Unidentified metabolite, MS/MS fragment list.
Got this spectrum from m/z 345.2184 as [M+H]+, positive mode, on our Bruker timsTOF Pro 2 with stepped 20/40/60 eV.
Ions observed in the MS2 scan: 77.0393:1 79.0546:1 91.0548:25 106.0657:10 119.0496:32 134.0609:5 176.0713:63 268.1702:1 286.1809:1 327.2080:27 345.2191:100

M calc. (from [M+H]+): 345.2184 - 1.0073 = 344.2111 Da
Formula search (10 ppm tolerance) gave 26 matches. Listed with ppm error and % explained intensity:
C13H28N8OS +1.3 ppm, 99%
C20H28N2O3 +3.3 ppm, 100%
C15H29ClN6O +5.8 ppm, 78%
C14H29N6O2P +6.3 ppm, 62%
Tied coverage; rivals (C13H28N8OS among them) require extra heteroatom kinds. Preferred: C20H28N2O3, +3.3 ppm, RDBE 8.
Can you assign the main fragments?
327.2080 C20H27N2O2+, loss of water (H2O)
176.0713 C10H10NO2+, loss of C10H19NO
119.0496 C8H7O+, loss of C12H22N2O2
106.0657 C7H8N+, loss of C13H21NO3
91.0548 C7H7+, loss of C13H22N2O3; benzyl/tropylium
What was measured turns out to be CC(=O)NCc1cccc(C(=O)N2CCC3(CCC(O)CC3)CC2)c1, i.e. C20H28N2O3.
